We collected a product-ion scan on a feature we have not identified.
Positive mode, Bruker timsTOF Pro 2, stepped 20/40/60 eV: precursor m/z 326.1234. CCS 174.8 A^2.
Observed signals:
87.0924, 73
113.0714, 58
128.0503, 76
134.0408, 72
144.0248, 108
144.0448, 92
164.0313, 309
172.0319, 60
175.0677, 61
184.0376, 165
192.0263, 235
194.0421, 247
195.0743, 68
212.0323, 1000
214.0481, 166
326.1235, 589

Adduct [M+H]+ -> M = 326.1234 - 1.0073 = 325.1161 Da
Candidate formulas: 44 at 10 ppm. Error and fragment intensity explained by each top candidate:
C16H23NO2S2 -2.8 ppm, 93%
C14H14F3N5O +3.3 ppm, 100%
C17H13F2N5 +6.8 ppm, 94%
The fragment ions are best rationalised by C14H14F3N5O (delta +3.3 ppm, RDBE 9).
Working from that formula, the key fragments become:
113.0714 C5H9N2O+, loss of C9H6F3N3
87.0924 C4H11N2+, loss of C10H4F3N3O
Substructures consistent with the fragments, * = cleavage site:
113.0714 *C(=O)N1CCNCC1
87.0924 *N1CCNCC1
ID: O=C(c1nnn(-c2ccccc2)c1C(F)(F)F)N1CCNCC1  FORMULA: C14H14F3N5O
